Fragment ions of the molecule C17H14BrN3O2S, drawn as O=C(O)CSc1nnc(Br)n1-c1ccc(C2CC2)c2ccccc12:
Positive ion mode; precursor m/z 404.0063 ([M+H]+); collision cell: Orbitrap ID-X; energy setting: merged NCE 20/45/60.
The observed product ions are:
#,Mass,intensity (%),ion
1,404.0066,52,C17H15BrN3O2S+
2,385.9961,15,C17H13BrN3OS+
3,279.0827,14,C16H13N3S+
4,278.0752,18,C16H12N3S+
5,246.1029,13,
6,225.0611,12,
7,221.1078,31,
8,220.0999,16,
9,219.0922,15,C15H11N2+
10,207.0920,15,
11,179.0857,12,
12,167.0858,38,C13H11+
13,166.0779,15,C13H10+
14,165.0700,28,C13H9+
15,132.9396,76,
16,105.9286,100,
